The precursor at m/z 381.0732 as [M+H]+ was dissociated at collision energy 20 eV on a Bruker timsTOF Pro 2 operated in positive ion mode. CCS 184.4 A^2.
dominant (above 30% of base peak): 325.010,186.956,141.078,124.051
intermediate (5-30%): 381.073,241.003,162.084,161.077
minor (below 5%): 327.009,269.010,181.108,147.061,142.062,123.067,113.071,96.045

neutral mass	380.0648
precursor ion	C16H19BrFN4O+
fragments	325.010 C12H11BrFN4O+; 186.956 C7H5BrF+; 162.084 C11H11F+; 141.078 C5H9N4O+; 124.051 C5H6N3O+
formula	C16H18BrFN4O
rdbe	9
groups	amide; benzene ring; aryl fluoride; aryl bromide
smiles	N(C(=O)c1nnn(C)c1C)C(CC1CC1)c1cc(F)cc(Br)c1
name	N-[1-(3-bromo-5-fluorophenyl)-2-cyclopropylethyl]-1,5-dimethyl-1H-1,2,3-triazole-4-carboxamide
